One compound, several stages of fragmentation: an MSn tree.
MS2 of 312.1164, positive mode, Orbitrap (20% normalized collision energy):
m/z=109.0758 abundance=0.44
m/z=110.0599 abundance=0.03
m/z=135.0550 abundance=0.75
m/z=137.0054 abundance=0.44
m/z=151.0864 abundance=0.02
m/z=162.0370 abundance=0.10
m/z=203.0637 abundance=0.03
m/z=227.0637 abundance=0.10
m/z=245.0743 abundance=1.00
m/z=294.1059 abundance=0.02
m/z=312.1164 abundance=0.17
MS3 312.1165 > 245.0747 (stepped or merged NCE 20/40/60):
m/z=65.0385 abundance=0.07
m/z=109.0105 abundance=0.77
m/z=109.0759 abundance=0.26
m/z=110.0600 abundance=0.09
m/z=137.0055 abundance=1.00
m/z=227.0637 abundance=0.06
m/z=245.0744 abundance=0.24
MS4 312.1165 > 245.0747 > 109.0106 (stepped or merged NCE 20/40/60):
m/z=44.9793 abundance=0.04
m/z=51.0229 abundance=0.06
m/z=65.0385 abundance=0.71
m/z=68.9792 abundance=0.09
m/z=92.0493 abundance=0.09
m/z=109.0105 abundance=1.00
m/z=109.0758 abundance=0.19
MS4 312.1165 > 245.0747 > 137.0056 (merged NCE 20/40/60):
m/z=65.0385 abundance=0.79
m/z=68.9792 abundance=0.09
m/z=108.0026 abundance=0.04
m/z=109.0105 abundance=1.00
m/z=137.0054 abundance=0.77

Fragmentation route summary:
C17H18N3OS+ -(C4H5N)-> C13H13N2OS+ -(C7H8N2O)-> C6H5S+
C17H18N3OS+ -(C4H5N)-> C13H13N2OS+ -(C6H8N2)-> C7H5OS+
Precursor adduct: [M+H]+. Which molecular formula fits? C17H17N3OS. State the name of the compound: EiM08-39258. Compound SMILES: O=C(CC(c1ccsc1)n1cccc1)NCc1ccccn1.
